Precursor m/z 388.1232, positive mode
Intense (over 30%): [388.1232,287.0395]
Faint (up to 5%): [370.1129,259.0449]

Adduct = [M+H]+
Neutral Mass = 387.1165
Formula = C18H18FN5O2S
Smiles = O=C(CSc1nnc2ccc(-c3ccc(F)cc3)nn12)NCC1CCCO1
Name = 2-{[6-(4-fluorophenyl)-[1,2,4]triazolo[4,3-b]pyridazin-3-yl]sulfanyl}-N-[(oxolan-2-yl)methyl]acetamide
Instrument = Orbitrap ID-X
Collision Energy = NCE 20%
